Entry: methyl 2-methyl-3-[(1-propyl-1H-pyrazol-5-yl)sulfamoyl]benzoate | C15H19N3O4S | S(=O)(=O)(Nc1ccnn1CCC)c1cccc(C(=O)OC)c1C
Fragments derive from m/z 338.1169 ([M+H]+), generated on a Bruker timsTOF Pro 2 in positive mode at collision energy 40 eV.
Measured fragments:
abundant: 83.048. less abundant: 264.045 [C11H10N3O3S+] / 214.062 / 198.067 / 180.996 [C8H5O3S+] / 149.060 [C9H9O2+] / 118.042 [C3H8N3S+] / 96.056 [C4H6N3+].
Ion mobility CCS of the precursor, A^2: 177.9
